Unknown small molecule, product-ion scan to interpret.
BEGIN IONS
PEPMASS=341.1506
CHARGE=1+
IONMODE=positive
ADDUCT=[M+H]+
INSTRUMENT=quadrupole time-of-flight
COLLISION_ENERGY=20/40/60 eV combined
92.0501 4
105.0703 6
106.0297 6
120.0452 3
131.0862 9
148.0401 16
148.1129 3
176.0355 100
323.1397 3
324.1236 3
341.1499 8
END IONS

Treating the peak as [M+H]+ leaves a neutral of 341.1506 - 1.0073 = 340.1433 Da.
62 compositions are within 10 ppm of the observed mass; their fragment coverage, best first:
C16H21FN2O5 -0.4 ppm, 100%
C12H20N8O2S +1.0 ppm, 100%
C19H20N2O4 +3.0 ppm, 100%
C14H21ClN6O2 +5.5 ppm, 100%
Tie-break: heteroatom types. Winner C19H20N2O4 (+3.0 ppm, RDBE 11); runner-up C16H21FN2O5 needs more element kinds.
Taking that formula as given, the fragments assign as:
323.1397 C19H19N2O3+, loss of water (H2O)
176.0355 C9H6NO3+, loss of C10H15NO
148.0401 C8H6NO2+, loss of C11H15NO2
131.0862 C10H11+, loss of C9H10N2O4
120.0452 C7H6NO+, loss of C12H15NO3
106.0297 C6H4NO+, loss of C13H17NO3
105.0703 C8H9+, loss of C11H12N2O4
92.0501 C6H6N+, loss of C13H15NO4
Likely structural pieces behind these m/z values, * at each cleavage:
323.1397 *CC(Cc1ccccc1C)NC(=O)c1ccc2c(c1)OCC(=O)N2
176.0355 *C(=O)c1ccc2c(c1)OCC(=O)N2
148.0401 *c1ccc2c(c1)OCC(=O)N2
131.0862 *CC(*)Cc1ccccc1C
Answer: C19H20N2O4, Cc1ccccc1CC(CO)NC(=O)c1ccc2c(c1)OCC(=O)N2
